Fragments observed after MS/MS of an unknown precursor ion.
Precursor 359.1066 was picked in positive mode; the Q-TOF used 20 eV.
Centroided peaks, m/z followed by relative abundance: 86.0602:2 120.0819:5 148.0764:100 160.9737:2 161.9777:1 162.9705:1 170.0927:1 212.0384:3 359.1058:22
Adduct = [M+H]+
Precursor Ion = C18H19N2O4S+
Formula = C18H18N2O4S
Smiles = Cc1ccc2c(c1)OCCN2S(=O)(=O)c1ccc2c(c1)C(=O)NCC2
